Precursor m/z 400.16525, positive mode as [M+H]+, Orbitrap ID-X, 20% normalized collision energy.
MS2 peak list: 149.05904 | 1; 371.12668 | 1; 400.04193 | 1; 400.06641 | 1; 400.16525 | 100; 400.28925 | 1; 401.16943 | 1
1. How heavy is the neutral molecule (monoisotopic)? 399.1583
2. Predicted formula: C24H21N3O3
